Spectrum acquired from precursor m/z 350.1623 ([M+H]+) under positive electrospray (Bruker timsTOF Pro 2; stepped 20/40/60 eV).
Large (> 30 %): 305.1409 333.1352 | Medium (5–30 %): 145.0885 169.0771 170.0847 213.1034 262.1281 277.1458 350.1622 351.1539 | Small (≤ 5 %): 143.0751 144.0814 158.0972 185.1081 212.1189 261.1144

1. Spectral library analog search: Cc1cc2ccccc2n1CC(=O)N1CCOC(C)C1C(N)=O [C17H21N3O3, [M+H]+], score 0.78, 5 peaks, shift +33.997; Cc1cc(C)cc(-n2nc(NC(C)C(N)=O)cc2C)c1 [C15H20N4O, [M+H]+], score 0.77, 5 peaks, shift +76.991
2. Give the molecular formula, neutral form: C19H19N5O2
3. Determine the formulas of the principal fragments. 333.1352 C19H17N4O2+, 305.1409 C18H17N4O+, 213.1034 C13H13N2O+
4. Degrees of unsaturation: 13
5. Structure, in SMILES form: Cc1cc(C)cc(-n2nc(C(=O)Nc3ccc(C(N)=O)nc3)cc2C)c1
